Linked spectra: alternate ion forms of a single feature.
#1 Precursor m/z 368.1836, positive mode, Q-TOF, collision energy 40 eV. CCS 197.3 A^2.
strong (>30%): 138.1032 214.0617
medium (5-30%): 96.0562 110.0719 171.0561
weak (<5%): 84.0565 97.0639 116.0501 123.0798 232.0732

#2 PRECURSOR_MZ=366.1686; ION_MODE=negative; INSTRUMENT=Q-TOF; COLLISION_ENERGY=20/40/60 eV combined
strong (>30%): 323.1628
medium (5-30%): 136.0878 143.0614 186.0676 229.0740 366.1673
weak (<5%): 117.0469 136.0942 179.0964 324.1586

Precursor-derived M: 367.1763 from 368.1836 as [M+H]+; 367.1759 from 366.1686 as [M-H]-.
Q: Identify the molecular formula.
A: C18H21N7O2
Q: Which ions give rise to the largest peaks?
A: from the [M+H]+ precursor, 214.0617 C11H8N3O2+, 171.0561 C10H7N2O+, 138.1032 C7H12N3+, 96.0562 C4H6N3+
Q: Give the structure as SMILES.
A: Cc1nnc(C(NC(=O)c2cc(C(N)=O)n(-c3ccccc3)n2)C(C)C)[nH]1
